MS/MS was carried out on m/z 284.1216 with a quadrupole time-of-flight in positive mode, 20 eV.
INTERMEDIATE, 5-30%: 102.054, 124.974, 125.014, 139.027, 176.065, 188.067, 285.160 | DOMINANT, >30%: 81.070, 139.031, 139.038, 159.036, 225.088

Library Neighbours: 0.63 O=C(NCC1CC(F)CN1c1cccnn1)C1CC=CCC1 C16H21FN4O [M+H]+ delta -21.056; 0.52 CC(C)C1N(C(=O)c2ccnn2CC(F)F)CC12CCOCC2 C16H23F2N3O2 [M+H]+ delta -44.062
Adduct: [M+H-NH3]+
Neutral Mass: 300.1398
Candidate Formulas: C11H23F2N2O3P (-1.9 ppm), C8H24N6O2S2 (+2.2 ppm), C13H18F2N4O2 (+3.6 ppm), C16H17FN4O (+7.4 ppm), C8H16F4N8 (-8.4 ppm); 31 CHNOPSFCl formulas within 10 ppm
Formula: C13H18F2N4O2
Precursor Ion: C13H16F2N3O2+
Fragments: 159.036 C6H5F2N2O+; 81.070 C6H9+
Smiles: C(F)(F)c1cc(C(=O)NCC2(C(N)=O)CCCC2)nn1C
